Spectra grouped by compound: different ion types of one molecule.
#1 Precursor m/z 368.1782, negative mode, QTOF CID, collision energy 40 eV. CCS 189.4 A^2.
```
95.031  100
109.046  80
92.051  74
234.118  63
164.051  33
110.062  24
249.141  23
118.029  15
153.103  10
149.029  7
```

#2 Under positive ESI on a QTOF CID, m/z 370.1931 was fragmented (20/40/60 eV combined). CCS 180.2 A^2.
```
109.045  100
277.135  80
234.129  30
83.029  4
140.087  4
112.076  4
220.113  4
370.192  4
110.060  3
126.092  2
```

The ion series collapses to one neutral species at 369.1855 from 368.1782 as [M-H]-; 369.1858 from 370.1931 as [M+H]+.
Question: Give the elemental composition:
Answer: C21H24FN3O2
Question: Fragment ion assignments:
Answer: from the [M+H]+ precursor, 277.135 C15H18FN2O2+, 234.129 C14H17FNO+, 140.087 C8H11FN+, 112.076 C6H10NO+, 109.045 C7H6F+
Question: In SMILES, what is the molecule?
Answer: c1(F)cccc(CN(C)C(=O)C2CCN(C(=O)Nc3ccccc3)CC2)c1
